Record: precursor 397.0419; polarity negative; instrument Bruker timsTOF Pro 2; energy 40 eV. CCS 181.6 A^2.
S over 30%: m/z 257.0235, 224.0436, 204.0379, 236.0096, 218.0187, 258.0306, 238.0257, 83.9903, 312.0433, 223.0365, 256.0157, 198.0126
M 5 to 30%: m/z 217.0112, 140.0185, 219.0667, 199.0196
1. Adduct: [M-H]-
2. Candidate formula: C13H14F4N4O2S2
3. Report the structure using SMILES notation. N(Cc1nccs1)c1ncc(S(=O)(=O)NCCCF)cc1C(F)(F)F
4. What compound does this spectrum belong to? N-(3-fluoropropyl)-6-{[(1,3-thiazol-2-yl)methyl]amino}-5-(trifluoromethyl)pyridine-3-sulfonamide
